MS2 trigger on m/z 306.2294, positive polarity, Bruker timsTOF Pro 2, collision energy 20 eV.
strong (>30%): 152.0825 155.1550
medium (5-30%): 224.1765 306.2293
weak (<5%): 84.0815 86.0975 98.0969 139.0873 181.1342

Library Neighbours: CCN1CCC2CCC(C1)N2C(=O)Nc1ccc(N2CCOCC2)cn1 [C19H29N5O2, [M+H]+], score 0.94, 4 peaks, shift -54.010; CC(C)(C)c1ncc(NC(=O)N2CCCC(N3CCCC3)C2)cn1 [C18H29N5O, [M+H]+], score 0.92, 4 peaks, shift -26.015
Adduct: [M+H]+
Candidate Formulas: C16H27N5O (+1.8 ppm), C14H32N3O2P (-3.6 ppm), C15H32ClN3O (-4.2 ppm), C15H31NO5 (+6.2 ppm), C13H31N5OS (-9.2 ppm); 7 CHNOPSFCl formulas within 10 ppm
Formula: C16H27N5O
Fragments: 224.1765 C12H22N3O+; 155.1550 C9H19N2+; 152.0825 C7H10N3O+
Smiles: Cc1cnn(CCNC(=O)N2CCN(C3CC3)CC(C)C2)c1
